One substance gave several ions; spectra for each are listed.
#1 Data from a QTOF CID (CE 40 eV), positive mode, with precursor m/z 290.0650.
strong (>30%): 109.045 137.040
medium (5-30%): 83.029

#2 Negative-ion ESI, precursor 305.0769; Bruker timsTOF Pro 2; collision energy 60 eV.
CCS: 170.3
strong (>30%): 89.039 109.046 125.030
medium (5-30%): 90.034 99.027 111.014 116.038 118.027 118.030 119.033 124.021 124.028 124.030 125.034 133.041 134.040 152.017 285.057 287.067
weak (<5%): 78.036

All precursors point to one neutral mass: 306.0843 from 290.0650 as [M+H-NH3]+, 306.0842 from 305.0769 as [M-H]-.
What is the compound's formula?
C15H15FN2O2S
Note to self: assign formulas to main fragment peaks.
from the [M+H-NH3]+ precursor, 137.040 C8H6FO+; 109.045 C7H6F+
What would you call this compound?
2-(5-fluoro-2-methylbenzamido)-4,5-dimethylthiophene-3-carboxamide
Annotation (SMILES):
Cc1ccc(F)cc1C(=O)Nc1sc(C)c(C)c1C(N)=O
